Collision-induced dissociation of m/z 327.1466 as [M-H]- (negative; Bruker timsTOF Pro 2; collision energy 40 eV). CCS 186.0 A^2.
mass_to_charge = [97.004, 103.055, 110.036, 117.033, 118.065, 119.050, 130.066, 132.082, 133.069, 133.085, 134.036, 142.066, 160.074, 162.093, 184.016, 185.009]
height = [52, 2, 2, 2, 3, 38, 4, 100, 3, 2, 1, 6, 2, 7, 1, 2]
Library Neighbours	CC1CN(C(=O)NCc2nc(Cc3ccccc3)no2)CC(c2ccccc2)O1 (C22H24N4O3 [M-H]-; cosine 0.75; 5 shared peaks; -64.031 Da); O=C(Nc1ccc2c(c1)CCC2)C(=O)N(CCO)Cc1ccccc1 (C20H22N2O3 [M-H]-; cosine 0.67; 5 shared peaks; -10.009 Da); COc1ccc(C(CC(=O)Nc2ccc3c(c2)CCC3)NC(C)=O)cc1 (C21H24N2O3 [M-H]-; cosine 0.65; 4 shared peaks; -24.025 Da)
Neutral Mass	328.1535
Formula	C17H20N4O3
Fragments	162.093 C10H12NO-; 142.066 C10H8N-; 132.082 C9H10N-; 130.066 C9H8N-; 119.050 C8H7O-
Rdbe	10
Groups	urea, benzene ring, morpholine
Smiles	O=C(NCc1nc(C2CC2)no1)N1CCOC(c2ccccc2)C1
